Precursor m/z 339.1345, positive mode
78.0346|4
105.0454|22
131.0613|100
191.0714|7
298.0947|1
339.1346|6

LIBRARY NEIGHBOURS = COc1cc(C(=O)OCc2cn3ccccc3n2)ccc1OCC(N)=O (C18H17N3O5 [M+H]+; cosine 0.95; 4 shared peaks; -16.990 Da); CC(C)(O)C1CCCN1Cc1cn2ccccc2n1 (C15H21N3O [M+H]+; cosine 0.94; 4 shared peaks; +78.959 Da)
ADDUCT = [M+H]+
FORMULA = C19H18N2O4
SMILES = C=CCOc1ccc(C(=O)OCc2cn3ccccc3n2)cc1OC
INSTRUMENT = Bruker timsTOF Pro 2
COLLISION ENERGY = stepped 20/40/60 eV
CCS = 188.9
